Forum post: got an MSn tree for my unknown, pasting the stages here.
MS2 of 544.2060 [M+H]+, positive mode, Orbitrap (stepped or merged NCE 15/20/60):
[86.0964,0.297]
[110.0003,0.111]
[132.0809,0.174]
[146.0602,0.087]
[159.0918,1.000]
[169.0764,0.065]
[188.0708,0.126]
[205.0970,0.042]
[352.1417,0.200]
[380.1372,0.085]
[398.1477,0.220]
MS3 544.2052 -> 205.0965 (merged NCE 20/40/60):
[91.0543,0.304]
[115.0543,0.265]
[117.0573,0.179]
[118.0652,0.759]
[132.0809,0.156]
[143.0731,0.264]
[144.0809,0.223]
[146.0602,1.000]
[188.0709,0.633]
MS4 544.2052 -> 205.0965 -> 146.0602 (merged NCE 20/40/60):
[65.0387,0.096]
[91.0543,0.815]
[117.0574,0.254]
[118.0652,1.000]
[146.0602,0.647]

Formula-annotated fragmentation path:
C23H35N3O10P+ -(C12H22NO8P)-> C11H13N2O2+ -(C2H5NO)-> C9H8NO+
What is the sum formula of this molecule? C23H34N3O10P
Predicted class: Organic acids and derivatives > Carboxylic acids and derivatives > Amino acids, peptides, and analogues
Annotated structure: c1[nH]c2ccccc2c1CC(NC(=O)C(CC(C)C)NP(=O)(O)OC1OC(C)C(O)C(O)C1O)C(=O)O
Compound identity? phosphoramidon
Which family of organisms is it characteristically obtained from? Streptomycetaceae
